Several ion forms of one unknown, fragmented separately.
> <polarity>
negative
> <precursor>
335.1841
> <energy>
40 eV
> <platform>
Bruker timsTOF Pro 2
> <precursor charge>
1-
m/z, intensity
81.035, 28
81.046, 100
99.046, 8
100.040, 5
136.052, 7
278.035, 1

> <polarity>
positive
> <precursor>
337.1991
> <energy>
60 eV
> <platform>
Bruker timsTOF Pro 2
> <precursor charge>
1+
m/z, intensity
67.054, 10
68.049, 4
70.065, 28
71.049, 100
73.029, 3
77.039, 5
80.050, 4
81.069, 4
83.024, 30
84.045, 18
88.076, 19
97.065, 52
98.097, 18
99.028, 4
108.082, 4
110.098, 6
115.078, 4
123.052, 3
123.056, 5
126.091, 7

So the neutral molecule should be 336.1914 from 335.1841 as [M-H]-; 336.1918 from 337.1991 as [M+H]+.
- Write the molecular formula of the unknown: C15H24N6O3
- Major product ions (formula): from the [M+H]+ precursor, 97.065 C6H9O+; 88.076 C4H10NO+; 83.024 C3H3N2O+; 71.049 C4H7O+; 70.065 C4H8N+
- Structure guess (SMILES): C1N(C(=O)NCc2nnnn2C2CC2)CC(C)OC12CCOC2C
